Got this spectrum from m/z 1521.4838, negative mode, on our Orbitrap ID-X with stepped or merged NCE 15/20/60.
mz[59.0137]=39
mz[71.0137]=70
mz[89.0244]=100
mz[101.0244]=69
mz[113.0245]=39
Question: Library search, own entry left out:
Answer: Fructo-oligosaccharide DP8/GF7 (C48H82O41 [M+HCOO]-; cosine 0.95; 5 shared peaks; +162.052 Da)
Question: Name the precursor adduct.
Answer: [M+HCOO]-
Question: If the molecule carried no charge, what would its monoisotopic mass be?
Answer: 1476.4860
Question: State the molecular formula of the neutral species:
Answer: C54H92O46
Question: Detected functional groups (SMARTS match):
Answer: alcohol; glycoside
Question: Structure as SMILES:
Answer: OCC1OC(OC2(COC3(COC4(COC5(COC6(COC7(COC8(COC9(CO)OC(CO)C(O)C9O)OC(CO)C(O)C8O)OC(CO)C(O)C7O)OC(CO)C(O)C6O)OC(CO)C(O)C5O)OC(CO)C(O)C4O)OC(CO)C(O)C3O)OC(CO)C(O)C2O)C(O)C(O)C1O
Question: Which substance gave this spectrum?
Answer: Fructo-oligosaccharide DP9/GF8
